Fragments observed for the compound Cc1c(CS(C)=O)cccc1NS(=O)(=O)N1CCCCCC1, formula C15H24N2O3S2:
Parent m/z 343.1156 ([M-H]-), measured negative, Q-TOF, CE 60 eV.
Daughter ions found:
(63.9612 8) O2S-,(64.9697 5) HO2S-,(106.0657 100) C7H8N-,(116.0505 3) C8H6N-,(118.0661 5) C8H8N-,(120.0768 2),(120.0818 11) C8H10N-,(134.0609 29),(162.0598 12) C6H12NO2S-,(182.0291 2) C8H8NO2S-
Collision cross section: 191.0
